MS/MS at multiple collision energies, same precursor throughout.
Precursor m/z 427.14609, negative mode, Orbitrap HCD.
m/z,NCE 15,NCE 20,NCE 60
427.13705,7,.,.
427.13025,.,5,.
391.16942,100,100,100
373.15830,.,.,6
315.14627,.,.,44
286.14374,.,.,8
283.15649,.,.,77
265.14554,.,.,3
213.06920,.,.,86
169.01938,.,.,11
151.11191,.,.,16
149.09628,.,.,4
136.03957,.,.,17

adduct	[M+Cl]-
fragments	391.16942 C20H27N2O4S-, 151.11191 C10H15O-
formula	C20H28N2O4S
smiles	Cc1ccc(S(=O)(=O)N(C)C)cc1NC(=O)C12CCC(C)(C(=O)C1)C2(C)C
